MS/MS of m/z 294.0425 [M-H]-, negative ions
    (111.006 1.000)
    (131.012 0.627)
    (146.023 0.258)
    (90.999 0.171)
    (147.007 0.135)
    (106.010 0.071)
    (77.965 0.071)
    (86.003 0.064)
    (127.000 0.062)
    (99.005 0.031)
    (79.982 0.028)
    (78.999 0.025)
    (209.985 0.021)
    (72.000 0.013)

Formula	C11H12F3NO3S
Smiles	Fc1cc(S(=O)(=O)NCC(O)C2CC2)cc(F)c1F
Instrument	Bruker timsTOF Pro 2
Collision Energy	60 eV
Ccs	157.8
